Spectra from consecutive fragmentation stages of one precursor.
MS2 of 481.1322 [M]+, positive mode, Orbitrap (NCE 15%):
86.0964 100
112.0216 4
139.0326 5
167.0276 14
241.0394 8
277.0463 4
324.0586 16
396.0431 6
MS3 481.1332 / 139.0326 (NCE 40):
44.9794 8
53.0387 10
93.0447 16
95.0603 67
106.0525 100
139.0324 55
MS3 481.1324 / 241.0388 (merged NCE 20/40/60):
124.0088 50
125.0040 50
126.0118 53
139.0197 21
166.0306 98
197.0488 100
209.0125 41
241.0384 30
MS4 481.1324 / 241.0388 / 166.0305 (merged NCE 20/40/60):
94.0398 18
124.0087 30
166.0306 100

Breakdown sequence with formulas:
C19H25N6O5S2+, minus C13H18N4O5S gives C6H7N2S+
C19H25N6O5S2+, minus C11H16N2O2S gives C8H9N4O3S+, minus C2H3O3 gives C6H6N4S+
{"formula": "C19H25N6O5S2+", "smiles": "OC(=O)C1=C(C[N+]2(C)CCCC2)CSC2C(NC(=O)C(=NOC)c3csc(N)n3)C(=O)N12", "name": "cefepime"}
